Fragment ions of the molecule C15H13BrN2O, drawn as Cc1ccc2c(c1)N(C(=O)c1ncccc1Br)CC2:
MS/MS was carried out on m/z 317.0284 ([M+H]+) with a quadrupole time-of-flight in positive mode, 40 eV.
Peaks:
strong (>30%): 155.945
medium (5-30%): 183.940 133.089 132.081
weak (<5%): 173.955 117.058
CCS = 158.5
